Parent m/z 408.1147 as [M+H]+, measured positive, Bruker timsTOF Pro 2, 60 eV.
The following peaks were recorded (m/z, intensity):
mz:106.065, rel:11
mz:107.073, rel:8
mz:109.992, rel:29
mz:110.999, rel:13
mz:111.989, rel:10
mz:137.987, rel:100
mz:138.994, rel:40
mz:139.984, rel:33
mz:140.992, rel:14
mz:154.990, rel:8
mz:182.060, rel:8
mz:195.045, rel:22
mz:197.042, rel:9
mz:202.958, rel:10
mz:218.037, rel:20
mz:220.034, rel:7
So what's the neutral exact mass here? 407.1070
Q: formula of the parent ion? C19H23ClN3O3S+
Product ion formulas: 218.037 C12H9ClNO+; 202.958 C7H4ClO3S+; 182.060 C12H8NO+; 138.994 C7H4ClO+; 110.999 C6H4Cl+; 107.073 C7H9N+; 106.065 C7H8N+
m/z 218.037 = C12H9ClNO+
m/z 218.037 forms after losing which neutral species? C7H14N2O2S
What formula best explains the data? C19H22ClN3O3S
Unsaturation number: 10
Functional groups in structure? amide; tertiary amine; aniline nitrogen; sulfonamide; benzene ring; piperazine; aryl chloride
What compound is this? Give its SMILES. CN1CCN(C(=O)c2cc(S(=O)(=O)N(C)c3ccccc3)ccc2Cl)CC1
